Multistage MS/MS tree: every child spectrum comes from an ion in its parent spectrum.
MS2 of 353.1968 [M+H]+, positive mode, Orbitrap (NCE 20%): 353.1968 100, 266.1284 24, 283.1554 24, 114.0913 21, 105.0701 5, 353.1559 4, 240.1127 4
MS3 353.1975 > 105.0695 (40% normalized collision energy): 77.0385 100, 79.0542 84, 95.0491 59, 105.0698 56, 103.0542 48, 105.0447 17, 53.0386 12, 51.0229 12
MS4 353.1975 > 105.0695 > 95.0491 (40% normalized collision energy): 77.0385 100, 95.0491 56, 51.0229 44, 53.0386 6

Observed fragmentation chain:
C20H25N4O2+ -(C12H16N4O2)-> C8H9+
1. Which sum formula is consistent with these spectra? C20H24N4O2
2. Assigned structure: c1ccnc2c1n(Cc1cccc(C)c1)c(=O)n2CCNC(=O)C(C)C
3. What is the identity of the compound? 2-METHYL-N-(2-{1-[(3-METHYLPHENYL)METHYL]-2-OXO-1H,2H,3H-IMIDAZO[4,5-B]PYRIDIN-3-YL}ETHYL)PROPANAMIDE
